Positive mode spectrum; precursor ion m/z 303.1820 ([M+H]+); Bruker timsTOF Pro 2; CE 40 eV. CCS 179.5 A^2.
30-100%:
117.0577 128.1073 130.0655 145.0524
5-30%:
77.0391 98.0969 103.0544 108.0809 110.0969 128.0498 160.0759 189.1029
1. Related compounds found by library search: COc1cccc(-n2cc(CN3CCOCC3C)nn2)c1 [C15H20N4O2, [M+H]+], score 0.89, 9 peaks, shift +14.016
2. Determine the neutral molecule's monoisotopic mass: 302.1743
3. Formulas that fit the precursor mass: C16H22N4O2 (+1.5 ppm), C16H30OS2 (+3.0 ppm), C13H26ClF3N2 (+3.5 ppm), C15H26O6 (+5.9 ppm), C14H21F3N4 (+9.6 ppm); 16 CHNOPSFCl formulas within 10 ppm
4. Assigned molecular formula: C16H22N4O2
5. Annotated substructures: methoxy; tertiary amine; benzene ring; morpholine
6. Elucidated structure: n1nc(CN2CC(C)OC(C)C2)cn1-c1cccc(OC)c1
